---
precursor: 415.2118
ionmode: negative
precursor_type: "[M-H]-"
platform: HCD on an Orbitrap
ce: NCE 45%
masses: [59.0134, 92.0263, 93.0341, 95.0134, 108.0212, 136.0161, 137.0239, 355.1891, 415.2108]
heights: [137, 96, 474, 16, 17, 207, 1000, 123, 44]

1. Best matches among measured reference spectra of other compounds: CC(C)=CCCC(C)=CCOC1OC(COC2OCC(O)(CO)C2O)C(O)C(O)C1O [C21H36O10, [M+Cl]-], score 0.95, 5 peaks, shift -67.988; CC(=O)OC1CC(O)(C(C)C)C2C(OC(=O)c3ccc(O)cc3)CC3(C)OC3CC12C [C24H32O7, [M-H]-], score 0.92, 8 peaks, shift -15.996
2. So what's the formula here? C24H32O6
3. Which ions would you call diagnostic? 59.0134 = acetate or sugar cross-ring ion
4. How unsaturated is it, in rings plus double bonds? 9
5. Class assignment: Prenol lipids / Sesquiterpenoids
6. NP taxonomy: Terpenoids; Sesquiterpenoids; Daucane sesquiterpenoids
7. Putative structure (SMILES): CC(=O)OC1CC(O)(C(C)C)C2C(OC(=O)c3ccc(O)cc3)CC(C)=CCC12C
8. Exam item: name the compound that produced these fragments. 8-Daucene-2,4,6-triol, O-(4-Hydroxybenzoyl), 2-Ac
9. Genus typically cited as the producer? Ferula
